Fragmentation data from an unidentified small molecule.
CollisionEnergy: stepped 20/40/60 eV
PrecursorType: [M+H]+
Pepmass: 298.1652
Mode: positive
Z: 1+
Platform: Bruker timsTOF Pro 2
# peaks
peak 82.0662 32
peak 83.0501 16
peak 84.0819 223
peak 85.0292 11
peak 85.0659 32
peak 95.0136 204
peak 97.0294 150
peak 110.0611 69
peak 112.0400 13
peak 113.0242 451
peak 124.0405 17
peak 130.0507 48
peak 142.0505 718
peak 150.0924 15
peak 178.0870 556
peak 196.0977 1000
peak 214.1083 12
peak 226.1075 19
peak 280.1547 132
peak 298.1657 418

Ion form [M+H]+; neutral M computed as 298.1652 - 1.0073 = 297.1579.
18 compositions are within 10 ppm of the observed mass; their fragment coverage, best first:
C15H23NO5 +1.0 ppm, 100%
C13H25F2NO2S +1.7 ppm, 72%
C13H20FN5O2 -7.3 ppm, 63%
C8H20FN7O4 +6.2 ppm, 57%
The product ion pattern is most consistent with C15H23NO5 (mass error +1.0 ppm, RDBE 5).
Product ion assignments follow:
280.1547 C15H22NO4+, loss of water (H2O)
196.0977 C10H14NO3+, loss of C5H10O2
178.0870 C10H12NO2+, loss of C5H12O3
142.0505 C6H8NO3+, loss of C9H16O2
113.0242 C5H5O3+, loss of C10H19NO2
110.0611 C6H8NO+, loss of C9H16O4
97.0294 C5H5O2+, loss of C10H19NO3
95.0136 C5H3O2+, loss of C10H21NO3
84.0819 C5H10N+, loss of C10H14O5; tetrahydropyridinium (piperidine type)
Substructure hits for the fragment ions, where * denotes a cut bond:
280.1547 *C(=O)C1(C(=O)N2CCC(OCC3CCCO3)CC2)CC1
196.0977 *C1CCN(C(=O)C2(C(=O)O)CC2)CC1
178.0870 *C(=O)C1(C(=O)N2CCC(*)CC2)CC1
113.0242 *C(=O)C1(C(=O)O)CC1
Verdict: 1-{4-[(oxolan-2-yl)methoxy]piperidine-1-carbonyl}cyclopropane-1-carboxylic acid, formula C15H23NO5, SMILES C1CCOC1COC1CCN(C(=O)C2(C(=O)O)CC2)CC1.
